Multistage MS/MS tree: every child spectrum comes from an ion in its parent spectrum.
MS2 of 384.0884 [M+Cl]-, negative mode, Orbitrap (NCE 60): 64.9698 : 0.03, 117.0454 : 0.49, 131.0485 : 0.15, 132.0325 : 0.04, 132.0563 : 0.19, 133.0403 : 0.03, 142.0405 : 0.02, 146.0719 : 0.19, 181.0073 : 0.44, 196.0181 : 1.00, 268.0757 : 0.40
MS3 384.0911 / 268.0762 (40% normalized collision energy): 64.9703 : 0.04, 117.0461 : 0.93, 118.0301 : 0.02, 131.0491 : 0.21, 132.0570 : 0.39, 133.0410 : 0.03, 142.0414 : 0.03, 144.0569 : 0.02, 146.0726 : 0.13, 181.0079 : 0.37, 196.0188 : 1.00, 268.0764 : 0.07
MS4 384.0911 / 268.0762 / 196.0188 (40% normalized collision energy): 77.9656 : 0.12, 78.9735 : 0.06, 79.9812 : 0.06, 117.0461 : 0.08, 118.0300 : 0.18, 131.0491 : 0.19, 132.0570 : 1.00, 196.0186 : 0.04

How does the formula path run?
C15H19ClN5O3S-, minus C4H5ClN2 gives C11H14N3O3S-, minus C4H8O gives C7H6N3O2S-
1. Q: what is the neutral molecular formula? C15H19N5O3S
2. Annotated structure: CC(C)(O)CNS(=O)(=O)c1ccc(C#N)cc1NCc1ccn[nH]1
